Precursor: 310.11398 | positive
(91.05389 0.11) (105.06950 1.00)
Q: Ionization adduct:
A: [M]+
Q: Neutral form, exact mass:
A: 310.1140
Q: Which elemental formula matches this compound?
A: C18H18N2OS
Q: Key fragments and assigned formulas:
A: 105.06950 C8H9+; 91.05389 C7H7+
Q: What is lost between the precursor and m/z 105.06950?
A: C10H9N2OS
Q: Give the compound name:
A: 2-((1-(2-methylbenzyl)-1H-indol-3-yl)thio)acetamide
Q: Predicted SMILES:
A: C(c1ccccc1C)n1cc(SCC(N)=O)c2ccccc21
Q: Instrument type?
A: Orbitrap ID-X
Q: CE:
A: NCE 60%
